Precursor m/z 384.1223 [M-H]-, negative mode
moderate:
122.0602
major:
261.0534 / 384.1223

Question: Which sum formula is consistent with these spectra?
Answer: C19H20ClN5O2
Question: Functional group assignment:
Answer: amide, methoxy, benzene ring, pyridine, piperidine, aryl chloride
Question: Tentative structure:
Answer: COc1cccc(NC(=O)C2CCN(c3nnc4c(Cl)cccn34)CC2)c1
Question: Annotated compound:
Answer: 1-{8-CHLORO-[1,2,4]TRIAZOLO[4,3-A]PYRIDIN-3-YL}-N-(3-METHOXYPHENYL)PIPERIDINE-4-CARBOXAMIDE
Question: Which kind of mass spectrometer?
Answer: Orbitrap ID-X
Question: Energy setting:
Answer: NCE 20%
